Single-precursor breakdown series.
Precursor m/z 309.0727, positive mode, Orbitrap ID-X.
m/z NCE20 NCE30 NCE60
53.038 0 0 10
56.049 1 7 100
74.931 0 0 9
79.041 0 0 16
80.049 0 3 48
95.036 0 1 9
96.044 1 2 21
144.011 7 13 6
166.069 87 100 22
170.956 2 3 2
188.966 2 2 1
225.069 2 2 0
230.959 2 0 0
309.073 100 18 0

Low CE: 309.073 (C14H17N2O2S2+) most intense. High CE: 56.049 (C3H6N+) most intense.
1. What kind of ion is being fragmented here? [M+H]+
2. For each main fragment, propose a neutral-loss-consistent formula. 166.069 C9H12NS+, 144.011 C5H6NO2S+, 80.049 C5H6N+, 79.041 C5H5N+, 56.049 C3H6N+
3. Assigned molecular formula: C14H16N2O2S2
4. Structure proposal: O=S(=O)(c1cccnc1)N1CCC(c2ccsc2)CC1
